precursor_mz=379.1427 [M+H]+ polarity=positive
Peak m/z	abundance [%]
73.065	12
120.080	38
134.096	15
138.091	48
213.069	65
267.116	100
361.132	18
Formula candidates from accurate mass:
C11H25Cl2FN6O3 (+1.3 ppm), C17H22N4O4S (-2.0 ppm), C18H23F4O2P (-4.6 ppm); 61 CHNOPSFCl formulas within 5 ppm
Anyone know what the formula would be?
C17H22N4O4S
Q: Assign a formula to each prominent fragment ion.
267.116 C13H19N2O2S+, 213.069 C9H13N2O2S+, 120.080 C8H10N+
Top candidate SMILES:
CN(C)c1cccc(S(=O)(=O)N2CCCC(n3cc(C(=O)O)cn3)C2)c1
Instrument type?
Orbitrap ID-X
CE:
30% (normalized)
